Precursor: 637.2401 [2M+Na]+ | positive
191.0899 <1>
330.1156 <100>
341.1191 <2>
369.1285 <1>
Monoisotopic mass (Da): 307.1256. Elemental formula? C11H16F3N5O2. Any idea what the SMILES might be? COC1CC(c2ncn[nH]2)N(C(=O)NC(C)C(F)(F)F)C1. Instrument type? Bruker timsTOF Pro 2. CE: 40 eV. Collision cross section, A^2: 237.6.
